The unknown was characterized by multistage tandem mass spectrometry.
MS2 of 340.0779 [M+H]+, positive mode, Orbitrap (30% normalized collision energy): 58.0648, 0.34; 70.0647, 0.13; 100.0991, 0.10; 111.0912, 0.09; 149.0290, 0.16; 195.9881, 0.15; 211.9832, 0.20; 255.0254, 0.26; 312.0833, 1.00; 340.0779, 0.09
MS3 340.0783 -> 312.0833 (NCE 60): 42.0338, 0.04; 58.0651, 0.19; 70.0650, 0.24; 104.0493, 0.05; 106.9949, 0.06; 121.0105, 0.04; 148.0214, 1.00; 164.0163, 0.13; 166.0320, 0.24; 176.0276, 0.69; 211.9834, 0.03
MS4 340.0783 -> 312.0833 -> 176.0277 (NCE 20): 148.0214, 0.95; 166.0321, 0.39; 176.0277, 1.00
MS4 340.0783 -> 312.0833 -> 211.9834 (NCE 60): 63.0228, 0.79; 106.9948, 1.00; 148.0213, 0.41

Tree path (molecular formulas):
C14H18N3O3S2+ -(CO)-> C13H18N3O2S2+ -(C5H12N2)-> C8H6NO2S2+
Question: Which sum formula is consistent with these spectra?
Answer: C14H17N3O3S2
Question: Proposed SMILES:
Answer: CCC1C(=O)NCCN1S(=O)(=O)c1ccc2nc(C)sc2c1
